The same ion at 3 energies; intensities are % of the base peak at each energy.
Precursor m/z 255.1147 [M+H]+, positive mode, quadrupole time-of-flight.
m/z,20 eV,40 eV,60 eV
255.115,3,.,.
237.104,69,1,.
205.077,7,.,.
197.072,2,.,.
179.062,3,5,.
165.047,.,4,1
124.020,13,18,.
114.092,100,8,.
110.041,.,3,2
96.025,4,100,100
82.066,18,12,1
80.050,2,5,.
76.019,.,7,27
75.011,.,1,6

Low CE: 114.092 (C6H12NO+) most intense. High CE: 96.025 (C5H3FN+) most intense.
Question: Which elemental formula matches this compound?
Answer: C12H15FN2O3
Question: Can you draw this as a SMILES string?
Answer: COC1CC(CO)N(C(=O)c2ccc(F)cn2)C1
